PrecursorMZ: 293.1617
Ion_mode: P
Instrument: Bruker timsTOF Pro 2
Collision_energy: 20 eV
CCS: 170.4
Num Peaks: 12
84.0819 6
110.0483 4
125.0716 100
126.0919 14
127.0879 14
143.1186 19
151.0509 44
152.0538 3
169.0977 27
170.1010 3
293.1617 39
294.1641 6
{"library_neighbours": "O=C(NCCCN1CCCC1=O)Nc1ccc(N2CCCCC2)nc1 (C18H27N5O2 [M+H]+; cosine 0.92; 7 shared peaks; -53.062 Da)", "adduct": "[M+H]+", "formula": "C14H20N4O3", "smiles": "O(C)c1ccc(NC(=O)NC2CCN(C(C)=O)CC2)cn1"}
